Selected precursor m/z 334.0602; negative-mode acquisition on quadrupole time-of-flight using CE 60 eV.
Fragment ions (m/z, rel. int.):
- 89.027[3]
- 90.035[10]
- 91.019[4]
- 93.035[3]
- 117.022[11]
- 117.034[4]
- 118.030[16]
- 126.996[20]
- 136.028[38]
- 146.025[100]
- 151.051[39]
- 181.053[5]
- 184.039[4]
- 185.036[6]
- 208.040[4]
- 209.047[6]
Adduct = [M-H]-
Neutral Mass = 335.0673
Precursor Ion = C15H13ClN3O4-
Fragments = 151.051 C7H7N2O2-; 146.025 C8H4NO2-; 126.996 C6H4ClO-
Formula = C15H14ClN3O4
Rdbe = 10
Groups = ester; amide; phenol; methoxy; benzene ring; pyrazole; aryl chloride
Smiles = COC(=O)c1n[nH]c2c1CN(C(=O)c1cc(O)ccc1Cl)CC2
